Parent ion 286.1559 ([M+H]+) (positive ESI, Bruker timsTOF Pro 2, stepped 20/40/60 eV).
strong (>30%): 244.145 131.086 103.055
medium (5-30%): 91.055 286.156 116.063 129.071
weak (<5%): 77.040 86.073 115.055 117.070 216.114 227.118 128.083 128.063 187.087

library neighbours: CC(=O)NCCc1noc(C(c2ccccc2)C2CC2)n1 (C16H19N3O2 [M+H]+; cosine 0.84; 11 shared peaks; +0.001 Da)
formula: C16H19N3O2
fragments: 244.145 C14H18N3O+, 131.086 C10H11+, 129.071 C10H9+, 116.063 C9H8+, 103.055 C8H7+, 91.055 C7H7+, 86.073 C3H8N3+, 77.040 C6H5+
diagnostic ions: 77.040 = phenyl
smiles: CC(=O)NCCc1noc(C2(c3ccccc3)CCC2)n1
